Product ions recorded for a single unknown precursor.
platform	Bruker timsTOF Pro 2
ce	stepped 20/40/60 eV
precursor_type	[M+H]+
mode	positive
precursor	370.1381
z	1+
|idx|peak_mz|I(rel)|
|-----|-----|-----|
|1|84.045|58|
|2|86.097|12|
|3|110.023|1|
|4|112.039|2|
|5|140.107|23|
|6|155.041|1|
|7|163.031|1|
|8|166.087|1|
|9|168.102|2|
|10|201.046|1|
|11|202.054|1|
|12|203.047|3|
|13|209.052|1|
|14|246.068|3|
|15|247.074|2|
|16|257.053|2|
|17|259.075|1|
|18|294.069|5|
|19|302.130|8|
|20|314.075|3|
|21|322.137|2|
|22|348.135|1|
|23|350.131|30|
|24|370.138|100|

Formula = C17H18F3N3O3
Smiles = CC(C)CN1CC(c2nc(-c3cc(OC(F)F)ccc3F)no2)CC1=O
